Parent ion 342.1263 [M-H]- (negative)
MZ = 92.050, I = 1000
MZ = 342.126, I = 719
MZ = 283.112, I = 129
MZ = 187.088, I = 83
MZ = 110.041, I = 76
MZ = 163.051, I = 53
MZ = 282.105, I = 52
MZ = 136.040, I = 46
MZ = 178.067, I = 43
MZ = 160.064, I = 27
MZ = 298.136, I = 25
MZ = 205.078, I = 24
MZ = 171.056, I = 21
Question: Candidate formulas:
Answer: C18H18FN3O3 (+1.0 ppm), C17H23ClFNO3 (-4.3 ppm), C13H18F5N3O2 (+4.8 ppm), C13H27ClNO5P (+5.9 ppm), C15H22FN3O3S (-8.8 ppm); 57 CHNOPSFCl formulas within 10 ppm
Question: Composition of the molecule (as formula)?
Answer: C18H18FN3O3
Question: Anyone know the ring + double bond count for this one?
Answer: 11
Question: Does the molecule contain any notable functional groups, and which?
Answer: carboxylic acid; lactam; tertiary amine; benzene ring; pyridine; aryl fluoride
Question: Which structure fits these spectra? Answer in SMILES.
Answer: CN(Cc1ncccc1C(=O)O)C1CCN(c2ccccc2F)C1=O
Question: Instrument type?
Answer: Bruker timsTOF Pro 2
Question: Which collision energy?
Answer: 20/40/60 eV combined
Question: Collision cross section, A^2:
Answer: 191.1
